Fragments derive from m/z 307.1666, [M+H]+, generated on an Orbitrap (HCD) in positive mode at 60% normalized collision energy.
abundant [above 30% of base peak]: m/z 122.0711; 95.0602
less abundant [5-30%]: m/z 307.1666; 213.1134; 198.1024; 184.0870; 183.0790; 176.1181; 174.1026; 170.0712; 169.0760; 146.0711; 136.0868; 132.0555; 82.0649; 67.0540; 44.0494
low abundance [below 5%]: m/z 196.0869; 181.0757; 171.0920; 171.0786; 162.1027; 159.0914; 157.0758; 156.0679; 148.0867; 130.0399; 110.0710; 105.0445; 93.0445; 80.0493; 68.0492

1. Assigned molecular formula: C17H18N6
2. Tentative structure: n1cccc(N2CC3CN(c4ncncc4C)CC3C2)c1C#N
3. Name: 3-[5-(5-methylpyrimidin-4-yl)-octahydropyrrolo[3,4-c]pyrrol-2-yl]pyridine-2-carbonitrile
